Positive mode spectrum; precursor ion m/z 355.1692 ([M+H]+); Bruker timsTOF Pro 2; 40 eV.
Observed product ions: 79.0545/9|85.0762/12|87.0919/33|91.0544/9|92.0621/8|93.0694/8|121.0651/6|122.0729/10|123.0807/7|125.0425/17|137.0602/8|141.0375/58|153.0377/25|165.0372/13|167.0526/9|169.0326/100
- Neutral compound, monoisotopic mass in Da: 354.1613
- Formula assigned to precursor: C17H27N2O4S+
- For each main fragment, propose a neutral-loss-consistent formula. 169.0326 C8H9O2S+, 141.0375 C7H9OS+, 87.0919 C4H11N2+
- m/z 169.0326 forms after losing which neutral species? C9H18N2O2
- Formula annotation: C17H26N2O4S
- Proposed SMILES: CCCOc1cc(C)c(C)cc1S(=O)(=O)N1CCN(C(C)=O)CC1
